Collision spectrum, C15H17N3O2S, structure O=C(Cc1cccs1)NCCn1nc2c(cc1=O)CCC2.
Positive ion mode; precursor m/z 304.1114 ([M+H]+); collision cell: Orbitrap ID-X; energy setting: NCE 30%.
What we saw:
**TALL, over 30%** 163.0865 [C9H11N2O+]	168.0477 [C8H10NOS+]
**MEDIUM, 5 to 30%** 180.1131 [C9H14N3O+]
**SHORT, up to 5%** 97.0106 [C5H5S+]	125.0054 [C6H5OS+]	137.0708 [C7H9N2O+]	304.1116 [C15H18N3O2S+]
